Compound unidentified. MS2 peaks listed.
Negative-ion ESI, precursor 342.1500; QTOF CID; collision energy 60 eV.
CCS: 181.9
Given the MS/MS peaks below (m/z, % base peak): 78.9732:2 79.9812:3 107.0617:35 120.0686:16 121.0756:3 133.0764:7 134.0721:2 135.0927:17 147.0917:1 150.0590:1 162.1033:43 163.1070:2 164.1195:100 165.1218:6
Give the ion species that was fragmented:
[M-H]-
Which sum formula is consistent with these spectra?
C15H25N3O4S
Inferred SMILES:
Cc1nc(C2CCN(S(=O)(=O)CCC(C)C)CC2)[nH]c1C(=O)O
